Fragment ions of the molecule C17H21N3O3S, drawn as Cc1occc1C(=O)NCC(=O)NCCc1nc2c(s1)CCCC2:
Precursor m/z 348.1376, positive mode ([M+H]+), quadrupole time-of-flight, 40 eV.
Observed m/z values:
193.080 3 C10H13N2S+
183.096 17 C9H15N2S+
166.069 71 C9H12NS+
154.069 39 C8H12NS+
138.056 3 C7H8NO2+
109.029 100 C6H5O2+
CCS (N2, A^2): 179.6
